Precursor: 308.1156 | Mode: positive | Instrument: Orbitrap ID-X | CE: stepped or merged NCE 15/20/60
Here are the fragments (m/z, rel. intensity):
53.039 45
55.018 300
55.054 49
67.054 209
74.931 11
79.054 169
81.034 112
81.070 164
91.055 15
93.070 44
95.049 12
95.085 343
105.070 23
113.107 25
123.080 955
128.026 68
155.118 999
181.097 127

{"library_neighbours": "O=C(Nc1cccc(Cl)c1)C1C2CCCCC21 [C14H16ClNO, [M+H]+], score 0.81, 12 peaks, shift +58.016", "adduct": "[M+H]+", "candidate_formulas": "C15H18ClN3O2 (-1.4 ppm), C8H17F4N5OS (-2.2 ppm), C10H18ClF4N3O (+2.8 ppm), C11H19FN3O4P (-4.6 ppm); 19 CHNOPSFCl formulas within 5 ppm", "formula": "C15H18ClN3O2", "fragments": "155.118 C8H15N2O+; 123.080 C8H11O+; 95.085 C7H11+; 79.054 C6H7+; 67.054 C5H7+", "class": "N-phenylureas", "smiles": "O=C(NNC(=O)C1C2CCCCC21)Nc1ccc(Cl)cc1", "name": "2-(bicyclo[4.1.0]hept-7-ylcarbonyl)-N-(4-chlorophenyl)hydrazinecarboxamide"}
